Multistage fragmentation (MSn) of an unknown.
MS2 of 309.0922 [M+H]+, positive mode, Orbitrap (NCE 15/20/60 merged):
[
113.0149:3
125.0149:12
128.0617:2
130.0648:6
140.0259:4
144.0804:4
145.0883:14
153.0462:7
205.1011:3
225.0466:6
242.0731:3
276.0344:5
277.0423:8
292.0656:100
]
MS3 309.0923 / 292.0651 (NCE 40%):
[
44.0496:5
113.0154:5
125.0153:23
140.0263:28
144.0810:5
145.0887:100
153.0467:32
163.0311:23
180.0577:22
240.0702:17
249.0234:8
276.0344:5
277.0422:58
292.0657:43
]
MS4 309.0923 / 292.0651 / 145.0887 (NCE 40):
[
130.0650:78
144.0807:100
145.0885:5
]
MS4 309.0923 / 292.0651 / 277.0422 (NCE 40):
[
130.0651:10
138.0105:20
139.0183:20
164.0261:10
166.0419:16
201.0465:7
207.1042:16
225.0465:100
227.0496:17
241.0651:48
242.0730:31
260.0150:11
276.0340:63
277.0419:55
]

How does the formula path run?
C16H19Cl2N2+, minus H3N gives C16H16Cl2N+, minus C6H5Cl2 gives C10H11N+
C16H19Cl2N2+, minus H3N gives C16H16Cl2N+, minus CH3 gives C15H13Cl2N+
Question: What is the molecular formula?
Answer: C16H18Cl2N2
Question: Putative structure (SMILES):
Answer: CC(N)(c1ccc(Cl)cc1)C(C)(N)c1ccc(Cl)cc1
